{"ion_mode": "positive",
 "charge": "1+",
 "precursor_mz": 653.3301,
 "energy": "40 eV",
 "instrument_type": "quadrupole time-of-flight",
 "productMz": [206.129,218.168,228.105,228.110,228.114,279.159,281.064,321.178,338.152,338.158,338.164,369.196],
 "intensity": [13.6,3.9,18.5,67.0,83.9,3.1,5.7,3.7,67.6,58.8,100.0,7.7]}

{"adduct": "[2M+Na]+", "formula": "C16H21N5O2", "precursor_ion": "C32H42N10NaO4+", "groups": "amide, tertiary amine, piperazine", "smiles": "Cc1cc[nH]c1C(=O)N1CCN(C)C(c2nc(C3CC3)no2)C1"}
